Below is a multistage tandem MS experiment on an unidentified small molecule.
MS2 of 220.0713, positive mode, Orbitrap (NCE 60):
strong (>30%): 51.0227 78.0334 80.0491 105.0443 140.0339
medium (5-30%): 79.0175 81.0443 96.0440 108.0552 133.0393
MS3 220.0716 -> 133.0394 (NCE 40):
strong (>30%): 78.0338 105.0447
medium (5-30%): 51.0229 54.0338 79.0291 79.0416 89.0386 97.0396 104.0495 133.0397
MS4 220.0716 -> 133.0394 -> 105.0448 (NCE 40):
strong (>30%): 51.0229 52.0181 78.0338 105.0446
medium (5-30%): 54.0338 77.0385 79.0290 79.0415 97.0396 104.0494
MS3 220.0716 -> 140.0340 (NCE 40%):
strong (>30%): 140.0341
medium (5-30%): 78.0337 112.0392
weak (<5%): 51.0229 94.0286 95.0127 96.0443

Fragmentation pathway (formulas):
C10H10N3O3+ -(C4H4N2)-> C6H6NO3+
Q: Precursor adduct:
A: [M+H]+
Q: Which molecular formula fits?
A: C10H9N3O3
Q: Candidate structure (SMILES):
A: Cn1cc(-n2cc(C(=O)O)ccc2=O)cn1
Q: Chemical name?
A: 1-(1-methyl-1H-pyrazol-4-yl)-6-oxo-1,6-dihydropyridine-3-carboxylic acid
